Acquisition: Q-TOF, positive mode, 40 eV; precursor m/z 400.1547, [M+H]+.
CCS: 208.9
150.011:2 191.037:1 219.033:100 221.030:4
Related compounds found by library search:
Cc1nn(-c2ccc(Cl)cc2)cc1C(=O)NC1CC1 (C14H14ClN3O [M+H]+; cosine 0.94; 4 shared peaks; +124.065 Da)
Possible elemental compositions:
C23H23F2NOS (+1.5 ppm), C20H22ClN5O2 (+3.1 ppm), C13H24F3N7S2 (-3.1 ppm), C17H23ClF5N3 (-6.6 ppm), C26H19F2NO (+9.9 ppm); 120 CHNOPSFCl formulas within 10 ppm
Elemental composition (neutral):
C20H22ClN5O2
Suggested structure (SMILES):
Cc1cc(CN2CCN(C(=O)c3cn(-c4ccc(Cl)cc4)nc3C)CC2)no1
